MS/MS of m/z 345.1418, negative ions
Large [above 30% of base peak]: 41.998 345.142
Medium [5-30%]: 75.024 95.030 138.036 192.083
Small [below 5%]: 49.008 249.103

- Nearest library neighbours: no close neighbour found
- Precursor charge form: [M-H]-
- Composition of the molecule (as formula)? C19H20F2N2O2
- What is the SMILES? CC(C)(CNC(=O)c1cccc(F)c1)CNC(=O)c1cccc(F)c1
- Which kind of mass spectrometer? Orbitrap ID-X, MSn scans merged into one pseudo-MS2
- Which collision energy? merged NCE 20/40/45/60
